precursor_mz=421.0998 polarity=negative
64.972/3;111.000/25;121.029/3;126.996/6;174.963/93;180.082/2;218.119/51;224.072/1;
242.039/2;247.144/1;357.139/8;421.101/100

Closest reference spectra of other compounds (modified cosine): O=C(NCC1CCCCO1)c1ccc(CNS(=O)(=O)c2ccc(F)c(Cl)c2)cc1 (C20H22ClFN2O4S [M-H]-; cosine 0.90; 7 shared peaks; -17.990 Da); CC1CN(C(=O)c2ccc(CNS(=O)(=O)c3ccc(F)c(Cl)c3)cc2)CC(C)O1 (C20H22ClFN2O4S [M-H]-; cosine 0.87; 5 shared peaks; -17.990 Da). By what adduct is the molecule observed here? [M-H]-. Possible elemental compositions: C20H23ClN2O4S (+0.9 ppm), C19H21ClFN4O2P (-0.9 ppm), C11H21F6N2O6P (+7.0 ppm), C14H21F2N6O3PS (-7.3 ppm), C14H12F6N8O (+7.7 ppm); 249 CHNOPSFCl formulas within 10 ppm. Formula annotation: C20H23ClN2O4S. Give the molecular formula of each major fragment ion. 218.119 C13H16NO2-, 174.963 C6H4ClO2S-, 111.000 C6H4Cl-. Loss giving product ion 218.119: C7H6ClNO2S. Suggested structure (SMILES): CC1CN(C(=O)c2ccc(CNS(=O)(=O)c3cccc(Cl)c3)cc2)CC(C)O1. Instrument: Bruker timsTOF Pro 2. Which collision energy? 40 eV. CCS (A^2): 204.4.
